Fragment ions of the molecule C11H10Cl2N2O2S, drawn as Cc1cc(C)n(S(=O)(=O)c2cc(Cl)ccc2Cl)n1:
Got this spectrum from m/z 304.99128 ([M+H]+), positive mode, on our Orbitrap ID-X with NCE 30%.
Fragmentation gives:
42.03384   3
95.06029   6
96.06811   17
111.05518   4
126.99440   8
128.00226   12
145.00499   3
160.95558   4
162.97110   3
164.93277   4
172.96684   94
208.92259   100
304.99155   24
